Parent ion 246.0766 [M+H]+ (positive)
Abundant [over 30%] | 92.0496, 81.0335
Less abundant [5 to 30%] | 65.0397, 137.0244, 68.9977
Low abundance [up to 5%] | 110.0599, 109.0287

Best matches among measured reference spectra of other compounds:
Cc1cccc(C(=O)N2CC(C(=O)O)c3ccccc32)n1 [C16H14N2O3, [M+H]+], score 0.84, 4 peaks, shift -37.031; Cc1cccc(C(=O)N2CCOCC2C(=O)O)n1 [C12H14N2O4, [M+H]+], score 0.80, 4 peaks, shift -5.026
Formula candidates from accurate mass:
C6H17ClN3O3P (-1.2 ppm), C7H17Cl2N3O2 (-1.9 ppm), C13H11NO4 (+2.1 ppm), C10H12FNO5 (-2.6 ppm), C11H16FNS2 (-6.1 ppm); 16 CHNOPSFCl formulas within 10 ppm
MolecularFormula:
C13H11NO4
Assign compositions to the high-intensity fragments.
137.0244 C7H5O3+; 110.0599 C6H8NO+; 92.0496 C6H6N+; 81.0335 C5H5O+; 65.0397 C5H5+
Anyone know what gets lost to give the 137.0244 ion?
C6H7NO
Can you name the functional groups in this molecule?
ester, phenol, benzene ring, pyridine
Candidate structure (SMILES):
c1(COC(=O)c2ccc(O)cc2O)ccccn1
Instrument:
Bruker timsTOF Pro 2
Collision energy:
60 eV
CCS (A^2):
154.9
